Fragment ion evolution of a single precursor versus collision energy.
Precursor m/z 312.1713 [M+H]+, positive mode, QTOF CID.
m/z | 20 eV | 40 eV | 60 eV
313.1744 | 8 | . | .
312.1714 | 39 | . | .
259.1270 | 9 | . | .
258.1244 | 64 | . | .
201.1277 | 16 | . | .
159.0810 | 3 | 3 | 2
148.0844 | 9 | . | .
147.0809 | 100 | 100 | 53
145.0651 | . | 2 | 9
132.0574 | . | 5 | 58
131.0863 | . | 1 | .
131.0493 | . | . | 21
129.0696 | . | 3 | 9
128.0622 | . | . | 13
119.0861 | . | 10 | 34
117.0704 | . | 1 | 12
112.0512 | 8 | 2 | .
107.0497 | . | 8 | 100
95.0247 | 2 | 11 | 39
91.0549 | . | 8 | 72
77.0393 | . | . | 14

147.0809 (C10H11O+) is most intense at low collision energy but is overtaken by 107.0497 (C7H7O+) at high collision energy.
fragments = 258.1244 C14H16N3O2+, 147.0809 C10H11O+, 132.0574 C7H6N3+, 131.0493 C9H7O+, 128.0622 C10H8+, 119.0861 C9H11+, 117.0704 C9H9+, 107.0497 C7H7O+
formula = C18H21N3O2
smiles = O=C(NC1CCc2cc(O)ccc2C1)c1ccnn1C1CCC1
